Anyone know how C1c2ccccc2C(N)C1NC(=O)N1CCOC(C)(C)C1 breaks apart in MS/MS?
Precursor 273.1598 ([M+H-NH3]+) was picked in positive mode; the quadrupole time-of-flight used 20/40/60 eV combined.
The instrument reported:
70.029 19 C3H4NO+
73.065 14 C4H9O+
88.039 5 C3H6NO2+
98.097 2 C6H12N+
114.092 3 C6H12NO+
115.055 3 C9H7+
116.107 18 C6H14NO+
117.057 4 C8H7N+
132.081 30 C9H10N+
142.087 82 C7H12NO2+
153.018 2
273.160 100 C16H21N2O2+
Ion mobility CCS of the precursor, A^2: 162.7
